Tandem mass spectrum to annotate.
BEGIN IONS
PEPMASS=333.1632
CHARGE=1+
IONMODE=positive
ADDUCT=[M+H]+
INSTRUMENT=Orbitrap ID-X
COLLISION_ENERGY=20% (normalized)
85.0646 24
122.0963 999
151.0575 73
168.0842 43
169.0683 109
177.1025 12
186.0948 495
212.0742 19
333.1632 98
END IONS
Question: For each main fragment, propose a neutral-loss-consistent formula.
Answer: 186.0948 C9H16NOS+; 169.0683 C9H13OS+; 122.0963 C8H12N+
Question: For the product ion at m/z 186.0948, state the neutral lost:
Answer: C9H9NO
Question: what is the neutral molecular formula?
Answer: C18H24N2O2S
Question: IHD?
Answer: 8
Question: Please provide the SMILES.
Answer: Cc1ccc(NC(=O)NCCC(CCO)c2cccs2)cc1C
